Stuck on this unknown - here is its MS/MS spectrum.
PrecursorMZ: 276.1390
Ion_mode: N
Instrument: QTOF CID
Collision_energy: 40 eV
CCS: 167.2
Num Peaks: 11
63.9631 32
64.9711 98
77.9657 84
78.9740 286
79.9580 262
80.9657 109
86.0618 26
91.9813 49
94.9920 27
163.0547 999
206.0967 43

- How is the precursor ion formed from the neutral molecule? [M-H]-
- Give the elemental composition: C11H23N3O3S
- Exam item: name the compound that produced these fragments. 2-methyl-N-{2-[(piperidine-1-sulfonyl)amino]ethyl}propanamide
- SMILES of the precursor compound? N(CCNC(=O)C(C)C)S(=O)(=O)N1CCCCC1
